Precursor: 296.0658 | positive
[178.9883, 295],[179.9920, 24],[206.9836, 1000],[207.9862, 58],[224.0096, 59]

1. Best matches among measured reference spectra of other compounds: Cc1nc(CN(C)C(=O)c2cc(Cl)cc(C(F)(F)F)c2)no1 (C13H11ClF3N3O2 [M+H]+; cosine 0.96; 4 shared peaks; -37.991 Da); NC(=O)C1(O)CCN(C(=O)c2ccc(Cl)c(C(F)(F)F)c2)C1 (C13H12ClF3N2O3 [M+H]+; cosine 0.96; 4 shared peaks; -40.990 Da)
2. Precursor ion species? [M+H]+
3. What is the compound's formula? C12H13ClF3NO2
4. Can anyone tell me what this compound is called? 3-chloro-N-(4-hydroxybutan-2-yl)-5-(trifluoromethyl)benzamide
5. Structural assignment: CC(CCO)NC(=O)c1cc(Cl)cc(C(F)(F)F)c1
6. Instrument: Bruker timsTOF Pro 2
7. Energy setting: 40 eV
8. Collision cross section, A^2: 165.0
